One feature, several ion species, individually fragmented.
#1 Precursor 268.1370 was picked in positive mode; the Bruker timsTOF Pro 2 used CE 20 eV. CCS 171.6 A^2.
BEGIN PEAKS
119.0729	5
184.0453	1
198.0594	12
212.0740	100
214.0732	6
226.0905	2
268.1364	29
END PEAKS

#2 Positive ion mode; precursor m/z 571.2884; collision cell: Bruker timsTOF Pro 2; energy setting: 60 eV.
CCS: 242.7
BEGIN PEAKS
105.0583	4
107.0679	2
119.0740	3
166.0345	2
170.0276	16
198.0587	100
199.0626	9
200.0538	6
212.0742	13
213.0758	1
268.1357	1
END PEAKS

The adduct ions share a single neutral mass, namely 285.1403 from 268.1370 as [M+H-H2O]+; 285.1406 from 571.2884 as [2M+H]+.
- Suggest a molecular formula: C14H23NO3S
- Give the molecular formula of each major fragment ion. from the [2M+H]+ precursor, 212.0742 C10H14NO2S+; 198.0587 C9H12NO2S+; 170.0276 C7H8NO2S+; 105.0583 C7H7N+
- Molecular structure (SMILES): CCS(=O)(=O)c1ccc(NCC(O)C(C)(C)C)cc1
